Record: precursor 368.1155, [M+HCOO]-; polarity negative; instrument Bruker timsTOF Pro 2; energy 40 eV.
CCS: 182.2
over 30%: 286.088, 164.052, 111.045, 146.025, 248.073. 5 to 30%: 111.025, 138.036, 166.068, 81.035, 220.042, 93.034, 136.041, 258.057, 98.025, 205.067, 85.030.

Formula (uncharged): C16H18FNO5. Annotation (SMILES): O=C(NC1CCOc2c(F)cccc21)C1=CC(O)C(O)C(O)C1.
